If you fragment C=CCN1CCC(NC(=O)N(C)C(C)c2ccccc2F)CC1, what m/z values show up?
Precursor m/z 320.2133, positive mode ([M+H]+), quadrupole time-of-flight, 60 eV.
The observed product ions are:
77.0390, 31% = C6H5+
82.0655, 3% = C5H8N+
96.0815, 2% = C6H10N+
97.0454, 2% = C6H6F+
102.0470, 3%
103.0550, 100%
121.0455, 2% = C8H6F+
123.0612, 45% = C8H8F+
124.1130, 5% = C8H14N+
125.0714, 3% = C6H9N2O+
Ion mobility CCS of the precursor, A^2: 175.4
